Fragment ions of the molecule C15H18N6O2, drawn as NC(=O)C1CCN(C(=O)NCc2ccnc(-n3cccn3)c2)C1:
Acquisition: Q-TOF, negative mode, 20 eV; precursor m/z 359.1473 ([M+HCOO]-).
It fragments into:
313.143/100 C15H17N6O2-
199.062/77 C10H7N4O-
113.072/39 C5H9N2O-
216.088/3 C10H10N5O-
Ion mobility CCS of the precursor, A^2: 188.8
